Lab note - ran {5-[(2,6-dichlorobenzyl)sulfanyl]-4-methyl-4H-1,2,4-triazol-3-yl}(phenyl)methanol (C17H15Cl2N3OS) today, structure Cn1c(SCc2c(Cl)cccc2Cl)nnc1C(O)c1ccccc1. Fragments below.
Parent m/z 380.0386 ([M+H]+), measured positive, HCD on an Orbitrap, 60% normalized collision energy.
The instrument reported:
HIGH (over 30%): 158.9763 [C7H5Cl2+]
MID (5 to 30%): 115.0198 [C3H5N3S+] / 117.0573 / 131.0729 / 144.0682 / 145.0760 / 203.0511 [C10H9N3S+]
LOW (up to 5%): 91.0541 [C7H7+] / 122.9995 [C7H4Cl+] / 146.0600 / 162.0245 / 202.0434 [C10H8N3S+]
